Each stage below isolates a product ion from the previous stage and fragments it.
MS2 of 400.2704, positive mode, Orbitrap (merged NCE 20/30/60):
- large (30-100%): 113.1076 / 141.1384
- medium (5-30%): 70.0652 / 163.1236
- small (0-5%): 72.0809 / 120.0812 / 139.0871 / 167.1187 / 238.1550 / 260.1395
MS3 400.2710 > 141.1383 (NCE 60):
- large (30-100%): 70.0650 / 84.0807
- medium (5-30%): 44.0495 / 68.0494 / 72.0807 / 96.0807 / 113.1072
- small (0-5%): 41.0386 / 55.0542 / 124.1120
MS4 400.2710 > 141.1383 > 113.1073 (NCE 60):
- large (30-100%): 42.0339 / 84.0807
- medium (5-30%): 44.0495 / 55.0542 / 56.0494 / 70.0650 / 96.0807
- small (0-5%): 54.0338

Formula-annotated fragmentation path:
C22H34N5O2+ -(C14H17N3O2)-> C8H17N2+ -(C2H4)-> C6H13N2+
Q: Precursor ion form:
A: [M+H]+
Q: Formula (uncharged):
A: C22H33N5O2
Q: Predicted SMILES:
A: O=C(CCNC(=O)N1CCC(N2CCCC2)C1)N1CCN(c2ccccc2)CC1
